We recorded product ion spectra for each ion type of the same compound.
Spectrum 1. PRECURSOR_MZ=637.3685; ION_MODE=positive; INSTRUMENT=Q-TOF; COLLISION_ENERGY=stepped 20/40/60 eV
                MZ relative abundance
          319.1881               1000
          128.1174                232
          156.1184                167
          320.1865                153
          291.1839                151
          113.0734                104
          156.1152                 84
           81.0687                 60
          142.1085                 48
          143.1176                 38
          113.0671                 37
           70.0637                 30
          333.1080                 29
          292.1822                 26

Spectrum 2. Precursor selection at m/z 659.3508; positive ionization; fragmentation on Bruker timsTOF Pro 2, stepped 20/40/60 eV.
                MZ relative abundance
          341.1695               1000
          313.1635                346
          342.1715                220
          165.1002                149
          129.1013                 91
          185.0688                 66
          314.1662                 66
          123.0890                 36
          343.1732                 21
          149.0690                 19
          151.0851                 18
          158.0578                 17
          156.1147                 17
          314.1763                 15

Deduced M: 318.1806 from 637.3685 as [2M+H]+, 318.1808 from 659.3508 as [2M+Na]+.
Question: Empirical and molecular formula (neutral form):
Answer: C15H22N6O2
Question: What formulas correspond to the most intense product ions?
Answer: from the [2M+H]+ precursor, 319.1881 C15H23N6O2+, 143.1176 C7H15N2O+, 142.1085 C5H12N5+, 70.0637 C4H8N+
Question: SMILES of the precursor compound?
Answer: CNCC(O)CN(C)C(=O)Cn1nnc(-c2ccc(C)cc2)n1
